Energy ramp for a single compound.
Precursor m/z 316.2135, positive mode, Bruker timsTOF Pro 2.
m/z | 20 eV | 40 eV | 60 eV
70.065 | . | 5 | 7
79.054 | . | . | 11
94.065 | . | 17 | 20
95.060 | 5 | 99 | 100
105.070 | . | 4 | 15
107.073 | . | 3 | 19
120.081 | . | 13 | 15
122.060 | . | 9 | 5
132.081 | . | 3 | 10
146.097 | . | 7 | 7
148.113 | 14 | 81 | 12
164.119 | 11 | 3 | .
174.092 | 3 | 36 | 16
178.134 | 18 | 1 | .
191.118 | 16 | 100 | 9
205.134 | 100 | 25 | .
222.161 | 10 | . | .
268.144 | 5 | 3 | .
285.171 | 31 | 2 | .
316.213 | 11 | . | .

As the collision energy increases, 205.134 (C12H17N2O+) gives way to 95.060 (C5H7N2+) as the dominant ion.
1. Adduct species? [M+H]+
2. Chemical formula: C17H25N5O
3. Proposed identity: N,1-dimethyl-5-{1-[(4-methyl-1H-pyrazol-3-yl)methyl]piperidin-2-yl}-1H-pyrrole-2-carboxamide
4. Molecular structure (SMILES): CNC(=O)c1ccc(C2CCCCN2Cc2n[nH]cc2C)n1C
